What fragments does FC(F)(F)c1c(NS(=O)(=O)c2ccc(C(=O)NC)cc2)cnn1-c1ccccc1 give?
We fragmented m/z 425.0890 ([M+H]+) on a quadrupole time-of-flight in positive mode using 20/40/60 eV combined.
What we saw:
{"mzs": [394.047,385.077,425.089,206.053,135.068,226.059,104.026,187.054,160.044,405.083,134.060,103.018,172.038,330.084,150.035,204.057], "intensities": [100.0,64.9,55.5,54.6,51.4,43.1,40.8,39.6,38.4,34.5,34.2,28.9,22.8,21.3,17.9,16.9]}
